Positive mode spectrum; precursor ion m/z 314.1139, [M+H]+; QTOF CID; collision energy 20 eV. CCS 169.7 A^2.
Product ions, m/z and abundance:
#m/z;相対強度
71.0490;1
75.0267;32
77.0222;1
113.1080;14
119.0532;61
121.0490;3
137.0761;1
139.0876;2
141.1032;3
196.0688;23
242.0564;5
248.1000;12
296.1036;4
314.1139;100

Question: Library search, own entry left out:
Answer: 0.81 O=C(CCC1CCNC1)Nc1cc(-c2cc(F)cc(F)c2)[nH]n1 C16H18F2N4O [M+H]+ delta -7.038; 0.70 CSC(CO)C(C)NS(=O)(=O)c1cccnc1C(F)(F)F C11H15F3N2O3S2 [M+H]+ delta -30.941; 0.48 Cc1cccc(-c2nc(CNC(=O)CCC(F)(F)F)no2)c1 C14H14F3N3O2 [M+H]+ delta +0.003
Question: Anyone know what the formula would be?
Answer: C14H17F2N3OS
Question: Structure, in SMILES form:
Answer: CSC(CO)C(C)Nc1nc(C(F)F)nc2ccccc12
